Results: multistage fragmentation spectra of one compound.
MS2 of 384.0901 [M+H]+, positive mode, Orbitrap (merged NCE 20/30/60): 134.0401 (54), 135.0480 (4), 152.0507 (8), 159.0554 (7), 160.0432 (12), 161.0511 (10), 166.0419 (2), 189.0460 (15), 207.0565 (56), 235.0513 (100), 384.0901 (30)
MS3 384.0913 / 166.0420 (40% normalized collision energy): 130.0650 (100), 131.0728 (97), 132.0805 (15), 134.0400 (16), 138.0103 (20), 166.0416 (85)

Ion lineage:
C20H16ClFN3O2+, minus C11H7FN2O2 gives C9H9ClN+
{"formula": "C20H15ClFN3O2", "smiles": "c1(C(=O)N2CCCc3cc(Cl)ccc32)nn(-c2ccc(F)cc2)ccc1=O"}
